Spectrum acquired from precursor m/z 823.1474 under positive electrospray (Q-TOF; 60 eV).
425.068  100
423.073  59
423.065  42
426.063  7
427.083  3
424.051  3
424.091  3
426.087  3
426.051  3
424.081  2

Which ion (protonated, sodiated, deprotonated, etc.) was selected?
[2M+Na]+
Formula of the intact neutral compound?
C20H21BrN2O2
Equivalents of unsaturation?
11
